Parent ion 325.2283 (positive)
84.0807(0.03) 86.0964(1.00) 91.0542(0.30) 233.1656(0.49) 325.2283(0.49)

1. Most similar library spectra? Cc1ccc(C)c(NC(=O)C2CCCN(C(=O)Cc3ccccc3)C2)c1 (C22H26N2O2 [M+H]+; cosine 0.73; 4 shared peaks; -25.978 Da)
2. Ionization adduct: [M]+
3. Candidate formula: C21H29N2O+
4. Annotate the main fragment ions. 233.1656 C14H21N2O+, 91.0542 C7H7+, 86.0964 C5H12N+
5. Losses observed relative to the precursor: C7H8 (toluene) to 233.1656
6. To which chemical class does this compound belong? Organic acids and derivatives > Carboxylic acids and derivatives > Amino acids, peptides, and analogues
7. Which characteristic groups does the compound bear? amide, quaternary ammonium, benzene ring
8. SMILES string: CC[N+](CC)(CC(=O)Nc1c(C)cccc1C)Cc1ccccc1
9. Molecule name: Denatonium
10. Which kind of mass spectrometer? Orbitrap ID-X
11. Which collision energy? NCE 20
